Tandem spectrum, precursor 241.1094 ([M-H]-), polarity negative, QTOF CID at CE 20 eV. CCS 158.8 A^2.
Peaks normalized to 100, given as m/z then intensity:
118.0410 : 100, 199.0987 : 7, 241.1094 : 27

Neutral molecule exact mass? 242.1168. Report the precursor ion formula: C13H13N4O-. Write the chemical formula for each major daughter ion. 199.0987 C11H11N4-; 118.0410 C6H4N3-. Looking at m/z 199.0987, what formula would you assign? C11H11N4-. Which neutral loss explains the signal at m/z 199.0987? C2H2O. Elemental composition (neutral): C13H14N4O. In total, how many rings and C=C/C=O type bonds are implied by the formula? 9. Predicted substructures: lactam; nitrile; pyridine. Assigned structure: N#Cc1ccc(NC2CC(=O)N(C3CC3)C2)cn1.
